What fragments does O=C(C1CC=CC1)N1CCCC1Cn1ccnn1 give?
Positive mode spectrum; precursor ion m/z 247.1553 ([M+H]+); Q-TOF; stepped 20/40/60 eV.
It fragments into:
67.0548 8 C5H7+
79.0540 5 C6H7+
82.0670 13 C5H8N+
84.0806 15 C5H10N+
153.1137 5 C7H13N4+
178.1239 100 C11H16NO+
219.1500 3
Collision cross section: 155.5
